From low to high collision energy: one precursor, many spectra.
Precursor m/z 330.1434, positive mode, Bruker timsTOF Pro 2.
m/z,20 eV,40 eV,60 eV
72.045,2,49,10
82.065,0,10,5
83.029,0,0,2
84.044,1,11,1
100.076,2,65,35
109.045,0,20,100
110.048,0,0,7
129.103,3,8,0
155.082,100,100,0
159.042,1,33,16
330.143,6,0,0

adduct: [M+H]+
fragments: 159.042 C8H6F3+; 155.082 C7H11N2O2+; 100.076 C5H10NO+; 84.044 C4H6NO+; 82.065 C5H8N+; 72.045 C3H6NO+
formula: C15H18F3N3O2
smiles: CCNC(=O)C1CN(C(=O)NC(c2ccccc2)C(F)(F)F)C1
